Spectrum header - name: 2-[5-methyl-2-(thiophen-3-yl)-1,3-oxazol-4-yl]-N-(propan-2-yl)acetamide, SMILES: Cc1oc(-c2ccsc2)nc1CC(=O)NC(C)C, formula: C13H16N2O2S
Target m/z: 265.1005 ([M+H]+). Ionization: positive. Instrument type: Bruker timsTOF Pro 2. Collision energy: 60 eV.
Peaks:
strong (>30%): 110.0067
medium (5-30%): 178.0333 [C9H8NOS+] 110.9904 82.9953 [C4H3S+]
